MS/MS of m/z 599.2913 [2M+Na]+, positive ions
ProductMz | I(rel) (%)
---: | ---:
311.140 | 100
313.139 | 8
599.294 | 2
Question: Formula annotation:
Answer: C13H24N2O3S
Question: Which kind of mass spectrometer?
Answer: Bruker timsTOF Pro 2
Question: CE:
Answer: 20 eV
Question: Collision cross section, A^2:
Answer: 243.4
